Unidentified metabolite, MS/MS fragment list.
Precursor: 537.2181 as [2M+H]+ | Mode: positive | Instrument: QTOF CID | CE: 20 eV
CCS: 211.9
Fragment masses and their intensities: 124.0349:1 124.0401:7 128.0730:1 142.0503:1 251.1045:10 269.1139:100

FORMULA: C12H16N2O5
SMILES: Cc1noc(C)c1C(=O)N1CCOCC1CC(=O)O
